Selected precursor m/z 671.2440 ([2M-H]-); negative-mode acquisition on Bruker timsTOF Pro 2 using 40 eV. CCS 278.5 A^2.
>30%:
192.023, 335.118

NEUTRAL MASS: 336.1256
FORMULA: C15H20N4O3S
FRAGMENTS: 335.118 C15H19N4O3S-
